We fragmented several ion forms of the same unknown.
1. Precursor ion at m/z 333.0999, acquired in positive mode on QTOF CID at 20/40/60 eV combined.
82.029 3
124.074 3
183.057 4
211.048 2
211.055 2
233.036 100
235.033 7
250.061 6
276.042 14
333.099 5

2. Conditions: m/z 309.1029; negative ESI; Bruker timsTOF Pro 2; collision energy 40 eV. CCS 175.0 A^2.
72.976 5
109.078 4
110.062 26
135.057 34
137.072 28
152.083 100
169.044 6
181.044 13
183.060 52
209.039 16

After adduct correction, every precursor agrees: 310.1107 from 333.0999 as [M+Na]+, 310.1102 from 309.1029 as [M-H]-.
Question: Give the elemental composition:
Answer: C13H18N4O3S
Question: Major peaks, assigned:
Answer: from the [M+Na]+ precursor, 276.042 C10H11N3NaO3S+, 250.061 C9H13N3NaO2S+, 233.036 C9H10N2NaO2S+, 82.029 C4H4NO+
Question: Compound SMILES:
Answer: C=CCNC(=O)NC(=O)CSc1nc(O)cc(CCC)n1
